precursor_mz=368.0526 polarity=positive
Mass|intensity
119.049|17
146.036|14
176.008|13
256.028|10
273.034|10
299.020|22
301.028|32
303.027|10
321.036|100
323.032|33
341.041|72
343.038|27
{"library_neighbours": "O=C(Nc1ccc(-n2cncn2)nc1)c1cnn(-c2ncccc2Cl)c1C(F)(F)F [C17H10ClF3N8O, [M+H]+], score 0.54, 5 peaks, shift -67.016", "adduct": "[M+H]+", "candidate_formulas": "C15H9ClF3N5O (+1.5 ppm), C15H17ClF3NS2 (+2.8 ppm), C8H11F5N5O4P (-4.2 ppm); 143 CHNOPSFCl formulas within 10 ppm", "formula": "C15H9ClF3N5O", "precursor_ion": "C15H10ClF3N5O+", "fragments": "299.020 C13H7ClF3N2O+", "rdbe": "12", "groups": "amide; benzene ring; pyridine; trifluoromethyl; aryl chloride", "smiles": "O=C(Nc1ccc(Cl)c(C(F)(F)F)c1)c1ccnc(-n2cncn2)c1", "instrument": "Bruker timsTOF Pro 2", "collision_energy": "40 eV", "ccs": "191.0"}
